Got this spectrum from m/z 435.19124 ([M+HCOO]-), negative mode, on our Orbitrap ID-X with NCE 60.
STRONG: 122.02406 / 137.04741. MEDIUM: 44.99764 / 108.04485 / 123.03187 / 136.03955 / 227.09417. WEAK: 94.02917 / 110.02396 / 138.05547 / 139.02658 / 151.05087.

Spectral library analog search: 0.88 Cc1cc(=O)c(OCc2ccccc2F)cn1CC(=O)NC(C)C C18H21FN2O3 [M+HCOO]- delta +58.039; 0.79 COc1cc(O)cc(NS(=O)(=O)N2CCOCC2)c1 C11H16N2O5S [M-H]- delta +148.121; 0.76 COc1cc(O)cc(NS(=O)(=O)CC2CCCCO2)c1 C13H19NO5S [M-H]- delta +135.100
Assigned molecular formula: C24H26N2O3
Output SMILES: O=C(Cn1cc(OCc2ccc(C)cc2)c(=O)cc1C)NCCc1ccccc1
